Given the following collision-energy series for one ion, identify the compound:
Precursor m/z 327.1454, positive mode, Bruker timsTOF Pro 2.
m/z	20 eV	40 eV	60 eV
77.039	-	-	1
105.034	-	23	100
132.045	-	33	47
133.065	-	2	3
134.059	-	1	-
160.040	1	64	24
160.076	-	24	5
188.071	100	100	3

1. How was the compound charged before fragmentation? [M+H]+
2. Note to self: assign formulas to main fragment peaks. 188.071 C11H10NO2+; 160.076 C10H10NO+; 160.040 C9H6NO2+; 132.045 C8H6NO+
3. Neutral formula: C17H18N4O3
4. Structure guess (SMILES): CCOc1ccc2cc(C(=O)NCc3nc(C4CC4)no3)[nH]c2c1
